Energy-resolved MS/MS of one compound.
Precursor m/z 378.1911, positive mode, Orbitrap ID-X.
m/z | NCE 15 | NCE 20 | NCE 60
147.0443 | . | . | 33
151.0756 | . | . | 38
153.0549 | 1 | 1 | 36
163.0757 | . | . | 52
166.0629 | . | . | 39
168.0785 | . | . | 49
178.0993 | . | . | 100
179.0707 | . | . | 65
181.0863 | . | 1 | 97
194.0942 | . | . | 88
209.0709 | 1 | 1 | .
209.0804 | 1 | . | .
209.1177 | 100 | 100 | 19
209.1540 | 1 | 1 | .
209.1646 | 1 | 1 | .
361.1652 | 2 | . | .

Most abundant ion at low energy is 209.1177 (C12H17O3+); at high energy it is 178.0993 (C11H14O2+).
ADDUCT	[M+NH4]+
FORMULA	C20H24O6
CLASS	Phenylpropanes
SMILES	COc1cc(C=O)ccc1OC(C)Cc1cc(OC)c(OC)c(OC)c1
